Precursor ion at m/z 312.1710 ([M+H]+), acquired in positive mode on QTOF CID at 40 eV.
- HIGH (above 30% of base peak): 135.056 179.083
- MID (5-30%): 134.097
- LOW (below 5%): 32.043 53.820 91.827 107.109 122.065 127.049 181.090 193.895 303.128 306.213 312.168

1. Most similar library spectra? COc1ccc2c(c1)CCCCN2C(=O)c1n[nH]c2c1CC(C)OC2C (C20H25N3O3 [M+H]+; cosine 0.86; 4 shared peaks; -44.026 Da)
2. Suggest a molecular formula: C18H21N3O2
3. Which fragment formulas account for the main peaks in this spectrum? 179.083 C9H11N2O2+, 135.056 C7H7N2O+, 134.097 C9H12N+
4. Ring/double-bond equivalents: 10
5. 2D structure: N1(C(=O)c2n[nH]c3c2CC(C)OC3C)CCc2ccccc2C1
6. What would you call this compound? rac-2-[(5R,7S)-5,7-dimethyl-1H,4H,5H,7H-pyrano[3,4-c]pyrazole-3-carbonyl]-1,2,3,4-tetrahydroisoquinoline
